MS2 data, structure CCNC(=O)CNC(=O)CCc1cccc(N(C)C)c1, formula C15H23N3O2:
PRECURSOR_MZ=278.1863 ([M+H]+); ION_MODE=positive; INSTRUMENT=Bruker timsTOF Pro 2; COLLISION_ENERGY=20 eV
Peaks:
Big peaks [>30%]: 176.108 [C11H14NO+] 233.129 [C13H17N2O2+]
Mid-size peaks [5-30%]: 134.097 [C9H12N+] 278.186 [C15H24N3O2+]
Small peaks [<5%]: 103.087 [C4H11N2O+] 148.112 [C10H14N+] 205.135 [C12H17N2O+]
